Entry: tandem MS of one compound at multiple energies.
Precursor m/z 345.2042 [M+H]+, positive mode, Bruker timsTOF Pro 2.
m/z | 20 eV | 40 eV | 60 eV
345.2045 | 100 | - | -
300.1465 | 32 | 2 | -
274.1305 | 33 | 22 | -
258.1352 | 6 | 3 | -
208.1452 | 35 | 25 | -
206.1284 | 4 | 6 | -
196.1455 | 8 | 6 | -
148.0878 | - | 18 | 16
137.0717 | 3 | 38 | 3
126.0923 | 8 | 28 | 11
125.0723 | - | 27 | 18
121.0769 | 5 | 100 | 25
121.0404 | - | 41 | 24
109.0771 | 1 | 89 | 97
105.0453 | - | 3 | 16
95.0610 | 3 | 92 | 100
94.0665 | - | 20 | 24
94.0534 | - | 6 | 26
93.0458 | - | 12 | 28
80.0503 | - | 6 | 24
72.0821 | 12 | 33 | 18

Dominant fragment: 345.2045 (C17H25N6O2+) at low energy, 95.0610 (C5H7N2+) at high energy.
fragments	300.1465 C15H18N5O2+; 274.1305 C13H16N5O2+; 208.1452 C11H18N3O+; 148.0878 C8H10N3+; 137.0717 C7H9N2O+; 126.0923 C7H12NO+; 125.0723 C6H9N2O+; 121.0769 C7H9N2+
formula	C17H24N6O2
name	N-{[(2S,3S)-4-ethyl-3-(1-methyl-1H-pyrazol-4-yl)morpholin-2-yl]methyl}-3-methylpyridazine-4-carboxamide
smiles	CCN1CCOC(CNC(=O)c2ccnnc2C)C1c1cnn(C)c1
